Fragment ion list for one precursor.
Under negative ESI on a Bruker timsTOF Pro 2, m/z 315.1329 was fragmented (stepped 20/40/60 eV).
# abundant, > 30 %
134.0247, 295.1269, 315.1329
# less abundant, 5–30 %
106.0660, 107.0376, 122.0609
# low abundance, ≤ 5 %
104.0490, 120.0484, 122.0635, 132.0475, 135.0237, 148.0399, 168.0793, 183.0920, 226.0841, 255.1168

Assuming [M-H]-, what neutral mass results? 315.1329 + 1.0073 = 316.1402 Da.
formula_candidates=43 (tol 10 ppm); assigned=C15H19F3N2O2; error=+1.0 ppm; rdbe=6
So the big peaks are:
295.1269 C15H17F2N2O2-, loss of hydrogen fluoride (FH)
134.0247 C7H4NO2-, loss of C8H14F3N
122.0609 C7H8NO-, loss of C8H10F3NO
107.0376 C6H5NO-, loss of C9H13F3NO
106.0660 C7H8N-, loss of C8H10F3NO2
Fragment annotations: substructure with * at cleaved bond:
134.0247 *Oc1cccc(NC(*)=O)c1
122.0609 *Nc1cccc(OC)c1
107.0376 *Nc1cccc(O*)c1
The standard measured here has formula C15H19F3N2O2 and structure COc1cccc(NC(=O)CN2CCCC(C(F)(F)F)C2)c1.
